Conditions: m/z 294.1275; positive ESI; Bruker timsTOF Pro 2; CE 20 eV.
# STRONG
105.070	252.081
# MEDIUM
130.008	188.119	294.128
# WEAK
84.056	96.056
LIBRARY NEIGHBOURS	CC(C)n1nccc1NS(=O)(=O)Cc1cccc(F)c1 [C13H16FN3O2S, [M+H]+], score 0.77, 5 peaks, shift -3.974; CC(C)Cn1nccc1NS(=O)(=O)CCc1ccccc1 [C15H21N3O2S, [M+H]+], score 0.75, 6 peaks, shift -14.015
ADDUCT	[M+H]+
CANDIDATE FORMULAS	C14H19N3O2S (+1.5 ppm), C19H16FNO (-4.7 ppm), C16H20ClNO2 (+6.7 ppm), C7H19F3N5O2P (-8.9 ppm), C8H19ClF3N5O (-9.5 ppm); 28 CHNOPSFCl formulas within 10 ppm
FORMULA	C14H19N3O2S
FRAGMENTS	252.081 C11H14N3O2S+; 130.008 C3H4N3OS+; 105.070 C8H9+
GROUPS	sulfonamide; benzene ring; pyrazole
SMILES	CC(C)n1nccc1NS(=O)(=O)CCc1ccccc1
